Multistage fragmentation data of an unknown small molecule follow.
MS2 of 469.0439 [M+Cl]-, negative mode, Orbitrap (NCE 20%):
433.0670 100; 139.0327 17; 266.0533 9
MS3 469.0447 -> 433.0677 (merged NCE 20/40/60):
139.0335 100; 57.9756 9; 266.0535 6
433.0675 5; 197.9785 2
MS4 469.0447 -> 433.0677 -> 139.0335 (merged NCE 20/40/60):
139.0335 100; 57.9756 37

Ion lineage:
C18H19Cl2N6OS2- -(ClH)-> C18H18ClN6OS2- -(C12H11ClN4OS)-> C6H7N2S-
FORMULA: C18H19ClN6OS2
SMILES: Cc1cc(C)nc(SCc2nnc(SCC(=O)Nc3cccc(Cl)c3)n2C)n1
